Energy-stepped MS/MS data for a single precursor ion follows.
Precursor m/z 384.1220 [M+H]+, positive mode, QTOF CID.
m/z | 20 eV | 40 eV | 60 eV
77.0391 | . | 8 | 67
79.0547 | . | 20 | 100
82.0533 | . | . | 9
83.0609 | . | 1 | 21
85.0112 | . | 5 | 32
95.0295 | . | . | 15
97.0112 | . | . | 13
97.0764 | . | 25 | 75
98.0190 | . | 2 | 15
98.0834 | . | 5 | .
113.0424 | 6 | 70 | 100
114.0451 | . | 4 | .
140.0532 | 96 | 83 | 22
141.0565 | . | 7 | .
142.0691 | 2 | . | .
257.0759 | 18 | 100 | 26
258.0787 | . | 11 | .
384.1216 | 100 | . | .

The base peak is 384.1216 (C17H23FN3O2S2+) when the collision energy is low and 79.0547 (C6H7+) when it is high.
Q: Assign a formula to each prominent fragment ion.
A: 257.0759 C11H14FN2O2S+; 140.0532 C7H10NS+; 97.0764 C5H9N2+; 97.0112 C5H5S+; 95.0295 C6H4F+; 83.0609 C4H7N2+; 79.0547 C6H7+; 77.0391 C6H5+
Q: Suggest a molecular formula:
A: C17H22FN3O2S2
Q: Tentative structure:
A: n1cc(C(C)C)sc1CN1CCN(S(=O)(=O)c2ccc(F)cc2)CC1
